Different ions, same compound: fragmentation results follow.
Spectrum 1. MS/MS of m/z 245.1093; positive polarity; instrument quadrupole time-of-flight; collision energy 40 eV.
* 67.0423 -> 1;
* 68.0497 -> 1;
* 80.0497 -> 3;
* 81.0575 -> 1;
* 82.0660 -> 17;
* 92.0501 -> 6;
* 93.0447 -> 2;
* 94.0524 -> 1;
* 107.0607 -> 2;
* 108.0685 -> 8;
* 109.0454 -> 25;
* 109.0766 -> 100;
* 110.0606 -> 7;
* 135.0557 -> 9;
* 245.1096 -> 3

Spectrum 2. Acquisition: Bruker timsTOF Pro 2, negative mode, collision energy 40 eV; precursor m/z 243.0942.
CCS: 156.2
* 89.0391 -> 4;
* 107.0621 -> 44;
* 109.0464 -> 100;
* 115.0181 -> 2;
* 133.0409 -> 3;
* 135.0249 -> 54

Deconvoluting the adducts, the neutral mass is 244.1020 from 245.1093 as [M+H]+; 244.1015 from 243.0942 as [M-H]-.
Top-ranked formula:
C14H13FN2O
MS2 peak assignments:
from the [M+H]+ precursor, 135.0557 C7H7N2O+; 109.0766 C6H9N2+; 109.0454 C7H6F+; 108.0685 C6H8N2+
Report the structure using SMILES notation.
Cc1ncccc1NC(=O)Cc1ccc(F)cc1
